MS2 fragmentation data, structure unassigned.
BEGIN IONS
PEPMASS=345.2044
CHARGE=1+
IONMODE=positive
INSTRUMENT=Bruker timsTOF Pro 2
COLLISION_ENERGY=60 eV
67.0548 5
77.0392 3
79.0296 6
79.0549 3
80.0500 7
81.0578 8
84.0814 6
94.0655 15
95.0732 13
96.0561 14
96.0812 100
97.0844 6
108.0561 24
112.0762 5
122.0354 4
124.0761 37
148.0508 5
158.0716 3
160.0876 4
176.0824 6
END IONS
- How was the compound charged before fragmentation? [M+H]+
- Identify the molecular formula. C17H24N6O2
- Molecular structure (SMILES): CCCCc1nc(CN2CCC(C(=O)Nc3ncccn3)CC2)no1
